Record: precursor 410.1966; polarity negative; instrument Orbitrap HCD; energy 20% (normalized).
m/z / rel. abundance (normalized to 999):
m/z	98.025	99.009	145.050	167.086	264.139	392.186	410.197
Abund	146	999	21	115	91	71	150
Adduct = [M-H]-
Candidate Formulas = C12H29F4N7O2S (-0.2 ppm), C24H29NO5 (-1.7 ppm), C18H38NO3PS2 (+2.0 ppm), C16H31ClFN5O4 (-2.4 ppm), C13H31ClN9O2P (+2.9 ppm); 41 CHNOPSFCl formulas within 5 ppm
Formula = C24H29NO5
Fragments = 392.186 C24H26NO4-, 264.139 C18H18NO-, 167.086 C13H11-, 99.009 C4H3O3-, 98.025 C4H4NO2-
Neutral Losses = H2O (water) to 392.186
Class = Biphenyls and derivatives
Smiles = C(=O)(OCC)C(C)CC(Cc1ccc(-c2ccccc2)cc1)NC(=O)CCC(=O)O
Name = Sacubitril
